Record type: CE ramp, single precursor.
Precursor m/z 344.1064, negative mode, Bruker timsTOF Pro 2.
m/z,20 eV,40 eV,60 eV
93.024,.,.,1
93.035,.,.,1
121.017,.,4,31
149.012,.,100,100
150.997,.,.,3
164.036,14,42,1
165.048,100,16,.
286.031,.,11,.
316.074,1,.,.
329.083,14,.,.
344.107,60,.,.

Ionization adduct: [M-H]-
Peak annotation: 329.083 C18H16ClNO3-; 286.031 C15H9ClNO3-; 165.048 C10H10Cl-; 164.036 C8H6NO3-
Chemical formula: C19H20ClNO3
Name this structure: 1-(3-chlorophenyl)-N-(3,4-dimethoxyphenyl)cyclobutane-1-carboxamide
Propose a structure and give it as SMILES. c1(C2(C(=O)Nc3ccc(OC)c(OC)c3)CCC2)cccc(Cl)c1
